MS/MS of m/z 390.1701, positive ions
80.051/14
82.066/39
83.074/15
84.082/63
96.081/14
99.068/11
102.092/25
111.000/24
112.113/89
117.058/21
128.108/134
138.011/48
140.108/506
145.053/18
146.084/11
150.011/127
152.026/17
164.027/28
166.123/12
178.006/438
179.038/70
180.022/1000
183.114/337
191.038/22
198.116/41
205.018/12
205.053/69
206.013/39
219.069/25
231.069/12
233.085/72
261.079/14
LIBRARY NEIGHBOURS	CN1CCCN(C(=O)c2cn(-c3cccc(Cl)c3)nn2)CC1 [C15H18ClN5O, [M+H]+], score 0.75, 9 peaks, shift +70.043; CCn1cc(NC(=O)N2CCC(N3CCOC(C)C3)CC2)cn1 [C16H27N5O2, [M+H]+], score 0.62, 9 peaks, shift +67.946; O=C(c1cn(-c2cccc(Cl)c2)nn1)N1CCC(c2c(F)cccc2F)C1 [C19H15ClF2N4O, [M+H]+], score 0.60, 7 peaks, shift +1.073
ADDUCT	[M+H]+
FORMULA	C19H24ClN5O2
PRECURSOR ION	C19H25ClN5O2+
FRAGMENTS	183.114 C9H15N2O2+, 140.108 C8H14NO+, 128.108 C7H14NO+, 112.113 C7H14N+, 84.082 C5H10N+
SMILES	CC1CN(C2CCN(C(=O)c3cn(-c4cccc(Cl)c4)nn3)CC2)CCO1
NAME	4-{1-[1-(3-chlorophenyl)-1H-1,2,3-triazole-4-carbonyl]piperidin-4-yl}-2-methylmorpholine
INSTRUMENT	Bruker timsTOF Pro 2
COLLISION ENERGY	40 eV
CCS	193.9
